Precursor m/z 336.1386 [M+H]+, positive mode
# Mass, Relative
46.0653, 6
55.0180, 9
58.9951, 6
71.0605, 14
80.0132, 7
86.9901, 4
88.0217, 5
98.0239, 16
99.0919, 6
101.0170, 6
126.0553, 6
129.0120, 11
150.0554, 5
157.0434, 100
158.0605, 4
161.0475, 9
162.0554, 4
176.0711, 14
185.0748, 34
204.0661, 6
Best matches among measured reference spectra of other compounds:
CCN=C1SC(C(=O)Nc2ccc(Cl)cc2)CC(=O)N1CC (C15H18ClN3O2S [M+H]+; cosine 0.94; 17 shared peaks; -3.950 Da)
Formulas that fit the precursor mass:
C16H21N3O3S (+2.9 ppm), C14H18FN7S (-4.5 ppm), C19H17F4N (+4.8 ppm); 28 CHNOPSFCl formulas within 5 ppm
Best-fit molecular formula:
C16H21N3O3S
Interpreted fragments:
185.0748 C8H13N2OS+; 176.0711 C10H10NO2+; 161.0475 C9H7NO2+; 157.0434 C6H9N2OS+; 129.0120 C4H5N2OS+; 98.0239 C4H4NO2+; 71.0605 C3H7N2+; 55.0180 C3H3O+
SMILES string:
CCN=C1SC(C(=O)Nc2ccccc2OC)CC(=O)N1CC
Q: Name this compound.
3-ethyl-2-(ethylimino)-N-(2-methoxyphenyl)-4-oxo-1,3-thiazinane-6-carboxamide
MS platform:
Orbitrap ID-X
Energy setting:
NCE 60%
